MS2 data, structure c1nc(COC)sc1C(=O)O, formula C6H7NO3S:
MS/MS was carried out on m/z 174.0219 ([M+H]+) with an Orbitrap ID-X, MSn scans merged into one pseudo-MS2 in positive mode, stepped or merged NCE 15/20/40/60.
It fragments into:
strong (>30%): 160.0062 [C5H6NO3S+] 141.9957 [C5H4NO2S+]
medium (5-30%): 174.0219 [C6H8NO3S+] 114.0008 [C4H4NOS+] 86.0058 [C3H4NS+] 70.0286 58.9949 57.9871 54.0337 44.9793
weak (<5%): 98.0058 [C4H4NS+] 86.9898 83.9901 [C3H2NS+] 56.9793 43.0178 [C2H3O+]
